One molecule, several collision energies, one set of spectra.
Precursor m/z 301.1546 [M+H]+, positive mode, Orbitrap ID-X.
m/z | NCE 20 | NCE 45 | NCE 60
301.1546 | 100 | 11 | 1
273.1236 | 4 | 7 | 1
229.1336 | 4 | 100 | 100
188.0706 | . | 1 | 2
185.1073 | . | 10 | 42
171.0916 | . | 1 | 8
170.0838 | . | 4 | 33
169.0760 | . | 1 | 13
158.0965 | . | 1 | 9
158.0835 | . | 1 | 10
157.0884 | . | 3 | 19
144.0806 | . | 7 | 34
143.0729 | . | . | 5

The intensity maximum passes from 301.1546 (C17H21N2O3+) at low energy to 229.1336 (C14H17N2O+) at high energy.
- Formula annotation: C17H20N2O3
- Predicted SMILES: CCOC(=O)c1cnc2ccc(C)cc2c1N1CCOCC1
